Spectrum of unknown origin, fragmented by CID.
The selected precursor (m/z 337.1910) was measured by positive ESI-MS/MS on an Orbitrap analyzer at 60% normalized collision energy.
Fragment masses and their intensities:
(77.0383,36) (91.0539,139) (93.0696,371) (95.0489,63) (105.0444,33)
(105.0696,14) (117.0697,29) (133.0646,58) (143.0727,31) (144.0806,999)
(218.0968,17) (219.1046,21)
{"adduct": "[M+H]+", "formula": "C21H24N2O2", "smiles": "CCC1=CC2CN3CCc4c([nH]c5ccccc45)C(C(=O)OC)(C2)C13", "name": "Catharanthine"}
